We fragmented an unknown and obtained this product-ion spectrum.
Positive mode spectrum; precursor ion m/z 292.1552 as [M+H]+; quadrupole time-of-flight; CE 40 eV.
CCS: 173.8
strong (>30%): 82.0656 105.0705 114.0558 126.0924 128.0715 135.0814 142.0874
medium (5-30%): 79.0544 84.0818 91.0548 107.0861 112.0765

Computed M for [M+H]+: 292.1552 - 1.0073 = 291.1479
For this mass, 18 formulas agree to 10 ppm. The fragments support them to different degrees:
C9H21N7O2S +0.6 ppm, 97%
C16H21NO4 +3.0 ppm, 97%
C10H22N5O3P +6.5 ppm, 97%
C9H18FN7O3 +8.3 ppm, 97%
C11H19F2N5O2 -9.5 ppm, 97%
Rather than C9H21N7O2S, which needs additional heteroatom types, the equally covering C16H21NO4 is selected (+3.0 ppm, RDBE 7).
Assign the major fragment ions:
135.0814 C9H11O+, loss of C7H11NO3
128.0715 C6H10NO2+, loss of C10H12O2
126.0924 C7H12NO+, loss of C9H10O3
105.0705 C8H9+, loss of C8H13NO4
82.0656 C5H8N+, loss of C11H14O4
With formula C16H21NO4, the structure that explains the spectrum is Cc1ccc(C)c(OCC(=O)N2CCC(C(=O)O)CC2)c1.
